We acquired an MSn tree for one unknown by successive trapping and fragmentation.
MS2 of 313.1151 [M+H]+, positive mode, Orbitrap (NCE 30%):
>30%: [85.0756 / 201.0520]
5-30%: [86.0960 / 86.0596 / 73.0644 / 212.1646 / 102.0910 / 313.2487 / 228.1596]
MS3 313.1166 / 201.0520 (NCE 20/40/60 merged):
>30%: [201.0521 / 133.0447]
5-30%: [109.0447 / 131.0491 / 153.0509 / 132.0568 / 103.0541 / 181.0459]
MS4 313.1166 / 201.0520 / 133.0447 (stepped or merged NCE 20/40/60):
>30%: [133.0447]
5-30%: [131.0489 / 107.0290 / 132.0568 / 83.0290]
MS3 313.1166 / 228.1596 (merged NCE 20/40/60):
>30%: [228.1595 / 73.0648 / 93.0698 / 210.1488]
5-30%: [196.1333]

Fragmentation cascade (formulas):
C15H16F3N2O2+, minus C5H8N2O gives C10H8F3O+
{"formula": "C15H15F3N2O2", "smiles": "N#CCCCNC(=O)C1Cc2ccccc2OC1C(F)(F)F", "name": "rac-(2R,3R)-N-(3-cyanopropyl)-2-(trifluoromethyl)-3,4-dihydro-2H-1-benzopyran-3-carboxamide"}
